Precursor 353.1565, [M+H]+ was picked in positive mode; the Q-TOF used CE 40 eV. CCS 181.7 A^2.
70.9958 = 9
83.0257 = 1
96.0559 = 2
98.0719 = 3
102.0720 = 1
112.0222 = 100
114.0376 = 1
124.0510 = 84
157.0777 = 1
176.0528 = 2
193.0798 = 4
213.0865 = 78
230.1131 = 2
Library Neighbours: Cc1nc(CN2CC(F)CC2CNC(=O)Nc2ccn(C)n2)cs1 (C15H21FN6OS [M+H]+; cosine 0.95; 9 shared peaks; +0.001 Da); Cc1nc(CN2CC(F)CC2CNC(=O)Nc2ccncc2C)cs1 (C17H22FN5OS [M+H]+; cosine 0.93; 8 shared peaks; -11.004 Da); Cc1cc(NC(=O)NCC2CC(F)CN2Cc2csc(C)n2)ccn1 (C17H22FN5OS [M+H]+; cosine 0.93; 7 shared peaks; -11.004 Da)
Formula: C15H21FN6OS
Fragments: 213.0865 C10H14FN2S+, 193.0798 C10H13N2S+, 124.0510 C5H6N3O+
Groups: tertiary amine, urea, pyrrolidine, pyrazole, thiazole
Smiles: Cc1nc(CN2CC(F)CC2CNC(=O)Nc2ccnn2C)cs1
